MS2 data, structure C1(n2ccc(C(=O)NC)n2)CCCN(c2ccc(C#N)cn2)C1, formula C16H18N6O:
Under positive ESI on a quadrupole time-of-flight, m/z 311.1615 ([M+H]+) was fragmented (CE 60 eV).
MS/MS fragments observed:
103.0298 100 C6H3N2+
105.0455 12 C6H5N2+
131.0610 15 C8H7N2+
132.0566 61 C7H6N3+
144.0565 23 C8H6N3+
157.0636 13
158.0721 71 C9H8N3+
186.1034 11 C11H12N3+
Collision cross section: 172.3
